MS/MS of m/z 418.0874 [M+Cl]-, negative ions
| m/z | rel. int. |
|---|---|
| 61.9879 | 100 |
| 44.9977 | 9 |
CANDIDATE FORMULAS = C14H15F6N5O (-0.2 ppm), C16H22ClN5O2S (-0.7 ppm), C8H24Cl2FN9OS (-1.5 ppm), C11H22ClF4N5OS (+2.7 ppm), C17H23ClN3O3P (+3.8 ppm); 62 CHNOPSFCl formulas within 5 ppm
FORMULA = C16H22ClN5O2S
PRECURSOR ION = C16H22Cl2N5O2S-
GROUPS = tertiary amine; sulfonamide; benzene ring; piperidine; aryl chloride
SMILES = CNS(=O)(=O)C1CCN(Cc2nnc(-c3ccc(Cl)cc3)n2C)CC1
INSTRUMENT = Orbitrap ID-X
COLLISION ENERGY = 15% (normalized)
